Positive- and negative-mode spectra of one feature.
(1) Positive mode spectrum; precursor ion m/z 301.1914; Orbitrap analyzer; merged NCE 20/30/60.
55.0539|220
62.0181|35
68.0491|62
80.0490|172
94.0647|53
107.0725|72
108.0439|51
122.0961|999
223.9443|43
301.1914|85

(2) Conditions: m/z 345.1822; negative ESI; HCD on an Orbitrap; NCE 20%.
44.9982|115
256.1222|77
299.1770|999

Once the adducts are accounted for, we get 300.1841 from 301.1914 as [M+H]+; 300.1840 from 345.1822 as [M+HCOO]-.
{"formula": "C18H24N2O2", "fragments": "from the [M+H]+ precursor, 122.0961 C8H12N+; 107.0725 C7H9N+; 80.0490 C5H6N+; 68.0491 C4H6N+; 55.0539 C4H7+", "smiles": "CC(C)Oc1ccc(NC(=O)C(C(C)C)n2cccc2)cc1"}
